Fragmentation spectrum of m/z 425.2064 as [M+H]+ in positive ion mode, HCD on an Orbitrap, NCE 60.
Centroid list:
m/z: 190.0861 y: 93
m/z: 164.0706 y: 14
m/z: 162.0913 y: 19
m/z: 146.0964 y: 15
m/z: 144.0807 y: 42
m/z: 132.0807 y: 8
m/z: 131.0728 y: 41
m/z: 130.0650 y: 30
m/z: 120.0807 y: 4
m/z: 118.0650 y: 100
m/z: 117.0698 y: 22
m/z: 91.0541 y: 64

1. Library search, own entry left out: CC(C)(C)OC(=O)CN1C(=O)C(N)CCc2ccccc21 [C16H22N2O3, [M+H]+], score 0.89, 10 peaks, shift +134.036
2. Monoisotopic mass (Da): 424.1998
3. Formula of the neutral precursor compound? C24H28N2O5
4. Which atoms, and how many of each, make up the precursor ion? C24H29N2O5+
5. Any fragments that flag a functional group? 91.0541 = benzyl/tropylium
6. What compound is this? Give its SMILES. CCOC(=O)C(CCc1ccccc1)NC1CCc2ccccc2N(CC(=O)O)C1=O
7. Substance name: benazepril
